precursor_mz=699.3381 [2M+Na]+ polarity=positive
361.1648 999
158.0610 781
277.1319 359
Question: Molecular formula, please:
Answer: C19H22N4O2
Question: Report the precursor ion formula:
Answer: C38H44N8NaO4+
Question: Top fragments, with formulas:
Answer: 277.1319 C16H18N2NaO+, 158.0610 C10H8NO+
Question: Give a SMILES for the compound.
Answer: C1CCCCC1(NC(=O)c1cn(C)c2ccccc12)c1noc(C)n1
Question: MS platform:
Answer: Bruker timsTOF Pro 2
Question: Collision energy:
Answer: 60 eV
Question: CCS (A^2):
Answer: 260.7
